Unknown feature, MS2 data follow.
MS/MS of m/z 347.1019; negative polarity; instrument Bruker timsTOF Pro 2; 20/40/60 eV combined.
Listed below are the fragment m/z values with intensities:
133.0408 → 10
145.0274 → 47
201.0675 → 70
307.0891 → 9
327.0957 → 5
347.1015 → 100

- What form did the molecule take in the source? [M-H]-
- Annotate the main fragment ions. 327.0957 C18H13F2N2O2-; 307.0891 C18H12FN2O2-; 201.0675 C11H9N2O2-; 145.0274 C7H4F3-; 133.0408 C7H5N2O-
- Losses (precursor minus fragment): FH (hydrogen fluoride) to 327.0957
- Which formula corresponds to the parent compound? C18H15F3N2O2
- Calculate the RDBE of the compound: 11
- Which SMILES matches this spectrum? O=C(Nc1cccc(NC(=O)C2CC2)c1)c1ccccc1C(F)(F)F
